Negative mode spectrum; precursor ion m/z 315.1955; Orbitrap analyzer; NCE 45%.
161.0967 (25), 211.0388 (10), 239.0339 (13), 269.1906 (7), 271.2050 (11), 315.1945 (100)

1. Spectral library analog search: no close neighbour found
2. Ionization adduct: [M-H]-
3. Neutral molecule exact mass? 316.2038
4. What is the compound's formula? C20H28O3
5. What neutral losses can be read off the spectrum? CO2 (carbon dioxide) to 271.2050, CH2O2 (formic acid (or H2O + CO)) to 269.1906
6. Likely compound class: Prenol lipids / Diterpenoids
7. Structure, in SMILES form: CC(C)C1=CC2=CCC3C(C)(C(=O)O)CCCC3(C)C2CC1=O
8. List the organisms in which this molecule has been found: Pinus sylvestris
